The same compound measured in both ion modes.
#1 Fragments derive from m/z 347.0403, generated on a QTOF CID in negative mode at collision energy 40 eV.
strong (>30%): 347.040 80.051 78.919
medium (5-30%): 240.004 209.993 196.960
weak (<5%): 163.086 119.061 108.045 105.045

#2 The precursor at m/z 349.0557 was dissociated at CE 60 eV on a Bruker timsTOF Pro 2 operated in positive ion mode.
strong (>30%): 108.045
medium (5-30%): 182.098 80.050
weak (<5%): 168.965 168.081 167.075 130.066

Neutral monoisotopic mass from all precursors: 348.0476 from 347.0403 as [M-H]-, 348.0484 from 349.0557 as [M+H]+.
Question: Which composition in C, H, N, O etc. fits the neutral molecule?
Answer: C16H17BrN2O2
Question: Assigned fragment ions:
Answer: from the [M+H]+ precursor, 130.066 C9H8N+, 108.045 C6H6NO+, 80.050 C5H6N+
Question: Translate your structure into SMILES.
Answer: Cc1[nH]ccc1C(=O)N1CCOC(c2cccc(Br)c2)C1
